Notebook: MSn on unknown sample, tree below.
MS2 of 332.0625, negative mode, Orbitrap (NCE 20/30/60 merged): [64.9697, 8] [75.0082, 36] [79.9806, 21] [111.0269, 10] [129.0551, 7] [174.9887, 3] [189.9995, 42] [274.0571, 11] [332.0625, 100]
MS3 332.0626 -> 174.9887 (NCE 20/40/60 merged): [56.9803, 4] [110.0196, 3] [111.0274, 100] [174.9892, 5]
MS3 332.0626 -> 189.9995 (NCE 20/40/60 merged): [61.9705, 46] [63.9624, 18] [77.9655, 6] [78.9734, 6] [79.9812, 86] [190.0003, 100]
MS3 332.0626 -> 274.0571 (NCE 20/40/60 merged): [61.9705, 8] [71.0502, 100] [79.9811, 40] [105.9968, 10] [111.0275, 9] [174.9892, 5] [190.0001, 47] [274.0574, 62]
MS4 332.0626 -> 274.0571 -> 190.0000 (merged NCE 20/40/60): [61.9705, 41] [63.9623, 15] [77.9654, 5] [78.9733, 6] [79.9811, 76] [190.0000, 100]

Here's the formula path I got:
C13H18NO5S2- -(C7H11NO3)-> C6H7O2S2-
C13H18NO5S2- -(C7H10O3)-> C6H8NO2S2-
C13H18NO5S2- -(C2H2O2)-> C11H16NO3S2- -(C5H8O)-> C6H8NO2S2-
Question: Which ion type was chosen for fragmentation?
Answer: [M-H]-
Question: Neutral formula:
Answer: C13H19NO5S2
Question: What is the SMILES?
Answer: Cc1cc(S(=O)(=O)N2CCC(OCC(=O)O)CC2)c(C)s1
